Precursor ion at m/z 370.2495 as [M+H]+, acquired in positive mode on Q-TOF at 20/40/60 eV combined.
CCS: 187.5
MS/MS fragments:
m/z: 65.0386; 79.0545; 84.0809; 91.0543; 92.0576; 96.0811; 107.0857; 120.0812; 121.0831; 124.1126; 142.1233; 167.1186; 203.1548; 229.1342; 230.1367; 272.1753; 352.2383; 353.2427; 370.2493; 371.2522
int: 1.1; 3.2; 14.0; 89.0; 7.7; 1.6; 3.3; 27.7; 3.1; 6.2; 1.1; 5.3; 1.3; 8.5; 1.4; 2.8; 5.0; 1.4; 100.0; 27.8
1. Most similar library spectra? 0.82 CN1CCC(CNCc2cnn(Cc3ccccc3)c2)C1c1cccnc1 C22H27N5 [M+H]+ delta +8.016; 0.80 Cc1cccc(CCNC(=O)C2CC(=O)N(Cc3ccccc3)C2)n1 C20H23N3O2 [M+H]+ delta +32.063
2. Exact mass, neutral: 369.2416
3. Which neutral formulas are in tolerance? C19H32FN3O3 (-1.5 ppm), C22H31N3O2 (+1.6 ppm), C12H32FN9OS (-3.3 ppm), C18H27N9 (+8.9 ppm); 32 CHNOPSFCl formulas within 10 ppm
4. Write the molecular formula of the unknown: C22H31N3O2
5. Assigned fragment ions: 229.1342 C14H17N2O+, 124.1126 C8H14N+, 120.0812 C8H10N+, 91.0543 C7H7+, 84.0809 C5H10N+
6. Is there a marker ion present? 91.0543 = benzyl/tropylium; 84.0809 = tetrahydropyridinium (piperidine type)
7. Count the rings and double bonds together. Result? 9
8. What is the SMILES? CC1(O)CC2CC1CC2NC(=O)NC1C2CCC1N(Cc1ccccc1)C2
